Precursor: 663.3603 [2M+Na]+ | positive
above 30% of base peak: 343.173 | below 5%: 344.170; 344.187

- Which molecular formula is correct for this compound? C16H24N4O3
- Instrument: Bruker timsTOF Pro 2
- Which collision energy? 20 eV
- CCS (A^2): 272.3
